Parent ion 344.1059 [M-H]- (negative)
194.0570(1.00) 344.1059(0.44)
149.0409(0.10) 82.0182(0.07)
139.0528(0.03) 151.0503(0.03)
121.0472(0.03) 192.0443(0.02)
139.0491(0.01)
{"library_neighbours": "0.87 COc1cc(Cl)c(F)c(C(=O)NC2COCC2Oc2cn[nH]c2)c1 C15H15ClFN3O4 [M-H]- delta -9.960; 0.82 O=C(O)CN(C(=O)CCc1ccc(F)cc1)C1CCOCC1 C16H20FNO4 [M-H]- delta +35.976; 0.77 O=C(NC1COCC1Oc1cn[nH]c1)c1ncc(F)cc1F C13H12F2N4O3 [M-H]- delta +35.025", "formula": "C17H16FN3O4", "fragments": "194.0570 C8H8N3O3-; 151.0503 C7H7N2O2-; 149.0409 C9H6FO-", "smiles": "Cc1c(C(=O)NC2COCC2Oc2cn[nH]c2)oc2ccc(F)cc12", "instrument": "Bruker timsTOF Pro 2", "collision_energy": "20 eV", "ccs": "179.7"}
